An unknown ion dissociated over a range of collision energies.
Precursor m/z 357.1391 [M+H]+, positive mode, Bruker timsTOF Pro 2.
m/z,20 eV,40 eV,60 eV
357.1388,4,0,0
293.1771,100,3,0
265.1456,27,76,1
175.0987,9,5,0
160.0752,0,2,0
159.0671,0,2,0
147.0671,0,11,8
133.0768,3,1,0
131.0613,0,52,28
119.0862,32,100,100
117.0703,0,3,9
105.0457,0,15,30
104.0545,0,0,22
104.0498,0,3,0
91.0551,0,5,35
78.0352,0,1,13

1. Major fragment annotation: 147.0671 C7H7N4+; 119.0862 C9H11+; 91.0551 C7H7+; 78.0352 C5H4N+
2. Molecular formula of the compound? C18H20N4O2S
3. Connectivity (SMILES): n1nc(-c2ccccn2)n(CC)c1S(=O)(=O)Cc1ccc(C)c(C)c1
